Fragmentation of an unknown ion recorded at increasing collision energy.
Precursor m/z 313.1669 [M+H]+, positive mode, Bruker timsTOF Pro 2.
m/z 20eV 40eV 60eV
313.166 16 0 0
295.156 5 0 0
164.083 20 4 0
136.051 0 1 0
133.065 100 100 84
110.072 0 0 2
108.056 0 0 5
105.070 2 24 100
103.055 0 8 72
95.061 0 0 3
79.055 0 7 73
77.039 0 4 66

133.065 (C9H9O+) dominates at low energy and 105.070 (C8H9+) at high energy.
{"fragments": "164.083 C8H10N3O+; 133.065 C9H9O+; 105.070 C8H9+; 103.055 C8H7+; 79.055 C6H7+; 77.039 C6H5+", "formula": "C17H20N4O2", "smiles": "c1nn(C)cc1N1CCC(NC(=O)c2ccc(CC)cc2)C1=O"}
